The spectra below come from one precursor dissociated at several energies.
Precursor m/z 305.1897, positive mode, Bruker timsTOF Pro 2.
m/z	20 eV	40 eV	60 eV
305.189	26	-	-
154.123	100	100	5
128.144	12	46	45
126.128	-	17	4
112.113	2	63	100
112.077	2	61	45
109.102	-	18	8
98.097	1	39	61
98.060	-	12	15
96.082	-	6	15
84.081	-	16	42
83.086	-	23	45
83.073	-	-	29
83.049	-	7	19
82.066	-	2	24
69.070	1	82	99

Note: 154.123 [C9H16NO+] is the top peak at low CE, replaced by 112.113 [C7H14N+] once the energy is high.
ADDUCT: [M+H]+
FORMULA: C14H28N2O3S
SMILES: CCS(=O)(=O)CC(C)NC(=O)N1CCC(C(C)C)CC1
